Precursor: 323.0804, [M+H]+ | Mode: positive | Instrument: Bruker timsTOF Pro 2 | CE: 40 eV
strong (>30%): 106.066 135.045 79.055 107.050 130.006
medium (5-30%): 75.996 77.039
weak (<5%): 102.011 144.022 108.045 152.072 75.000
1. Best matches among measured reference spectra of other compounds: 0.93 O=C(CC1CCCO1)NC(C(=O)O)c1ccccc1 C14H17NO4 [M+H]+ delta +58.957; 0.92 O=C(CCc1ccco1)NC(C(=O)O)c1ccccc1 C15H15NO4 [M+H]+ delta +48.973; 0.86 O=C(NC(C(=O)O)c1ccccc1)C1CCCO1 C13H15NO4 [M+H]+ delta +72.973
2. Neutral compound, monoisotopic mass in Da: 322.0720
3. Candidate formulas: C14H7FN8O (+1.4 ppm), C15H15ClN2O4 (+3.4 ppm), C12H12FN6O2P (-3.8 ppm), C19H9F3N2 (+4.2 ppm); 85 CHNOPSFCl formulas within 10 ppm
4. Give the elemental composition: C15H15ClN2O4
5. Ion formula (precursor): C15H16ClN2O4+
6. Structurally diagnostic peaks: 77.039 = phenyl
7. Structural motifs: carboxylic acid, amide, benzene ring, aryl chloride
8. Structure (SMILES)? Cc1noc(Cl)c1CCC(=O)NC(C(=O)O)c1ccccc1
9. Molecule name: (2S)-2-[3-(5-chloro-3-methyl-1,2-oxazol-4-yl)propanamido]-2-phenylacetic acid
